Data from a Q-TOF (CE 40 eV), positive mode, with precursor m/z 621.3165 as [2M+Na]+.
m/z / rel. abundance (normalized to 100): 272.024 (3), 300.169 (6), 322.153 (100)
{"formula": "C17H21N3O2", "smiles": "COc1ccc2c(c1)CCN(C(=O)c1nn(C)cc1C)CC2"}
